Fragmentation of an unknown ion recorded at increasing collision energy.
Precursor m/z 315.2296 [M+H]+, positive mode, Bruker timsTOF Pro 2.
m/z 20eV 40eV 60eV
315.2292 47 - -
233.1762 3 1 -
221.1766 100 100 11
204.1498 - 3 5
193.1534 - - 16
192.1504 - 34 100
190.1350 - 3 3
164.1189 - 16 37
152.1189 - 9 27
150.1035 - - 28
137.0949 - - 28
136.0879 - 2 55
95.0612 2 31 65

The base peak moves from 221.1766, C12H21N4+, at the lowest energy to 192.1504, C11H18N3+, at the highest.
Q: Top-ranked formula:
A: C17H26N6
Q: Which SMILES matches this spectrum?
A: Cc1n[nH]cc1CN1CCCC(c2nnc3n2CCCCC3)C1
